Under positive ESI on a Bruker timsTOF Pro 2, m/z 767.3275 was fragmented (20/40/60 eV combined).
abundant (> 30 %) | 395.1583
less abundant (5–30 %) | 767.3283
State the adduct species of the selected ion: [2M+Na]+
Neutral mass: 372.1685
Chemical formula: C20H24N2O5
